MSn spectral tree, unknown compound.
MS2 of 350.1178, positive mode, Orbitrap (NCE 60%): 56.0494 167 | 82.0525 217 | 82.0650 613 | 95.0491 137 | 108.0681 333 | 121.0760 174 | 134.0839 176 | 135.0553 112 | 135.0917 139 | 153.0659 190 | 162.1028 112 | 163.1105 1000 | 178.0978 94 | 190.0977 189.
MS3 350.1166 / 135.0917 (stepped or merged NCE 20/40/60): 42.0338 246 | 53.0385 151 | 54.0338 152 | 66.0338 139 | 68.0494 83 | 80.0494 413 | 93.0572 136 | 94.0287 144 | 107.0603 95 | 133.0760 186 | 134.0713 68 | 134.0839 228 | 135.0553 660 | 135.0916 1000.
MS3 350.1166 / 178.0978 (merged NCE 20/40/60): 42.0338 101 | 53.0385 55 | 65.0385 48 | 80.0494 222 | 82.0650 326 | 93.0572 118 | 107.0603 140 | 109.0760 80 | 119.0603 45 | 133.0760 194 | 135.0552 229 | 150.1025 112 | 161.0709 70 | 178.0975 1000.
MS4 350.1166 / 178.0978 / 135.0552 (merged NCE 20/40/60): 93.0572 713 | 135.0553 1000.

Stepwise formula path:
C16H20N3O4S+, minus C8H9NO4S gives C8H11N2+
C16H20N3O4S+, minus C7H8O3S gives C9H12N3O+, minus C2H5N gives C7H7N2O+
Question: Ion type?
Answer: [M+H]+
Question: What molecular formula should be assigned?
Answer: C16H19N3O4S
Question: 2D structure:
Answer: Cc1[nH]c(C2CCN(S(=O)(=O)c3ccccc3)CC2)nc1C(=O)O
